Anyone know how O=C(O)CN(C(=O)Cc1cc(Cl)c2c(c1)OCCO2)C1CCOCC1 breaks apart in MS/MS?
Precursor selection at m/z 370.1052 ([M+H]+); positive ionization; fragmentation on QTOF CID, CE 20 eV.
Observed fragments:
n	Mass	height	annotation
1	160.0973	100.0	C7H14NO3+
2	183.0214	33.3	C9H8ClO2+
3	370.1057	14.2	C17H21ClNO6+
4	286.0473	7.2	C12H13ClNO5+
5	298.0486	3.5	C13H13ClNO5+
6	114.0916	3.1	C6H12NO+
7	88.0397	3.0	C3H6NO2+
